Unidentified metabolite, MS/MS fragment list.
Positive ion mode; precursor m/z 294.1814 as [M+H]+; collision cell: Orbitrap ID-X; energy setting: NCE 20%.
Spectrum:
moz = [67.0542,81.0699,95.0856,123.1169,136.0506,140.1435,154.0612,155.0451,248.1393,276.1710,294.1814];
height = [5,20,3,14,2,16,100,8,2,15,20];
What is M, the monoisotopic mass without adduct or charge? 293.1739. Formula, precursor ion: C15H24N3O3+. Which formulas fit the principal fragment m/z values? 276.1710 C15H22N3O2+; 154.0612 C6H8N3O2+; 140.1435 C9H18N+; 123.1169 C9H15+; 95.0856 C7H11+; 81.0699 C6H9+; 67.0542 C5H7+. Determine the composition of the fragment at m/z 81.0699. C6H9+. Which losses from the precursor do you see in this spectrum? H2O (water) to 276.1710. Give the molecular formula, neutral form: C15H23N3O3. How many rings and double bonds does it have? 6. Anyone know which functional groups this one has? amide; alcohol; methoxy. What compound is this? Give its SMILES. C1CCCC(C(CCO)NC(=O)c2ccc(OC)nn2)C1.
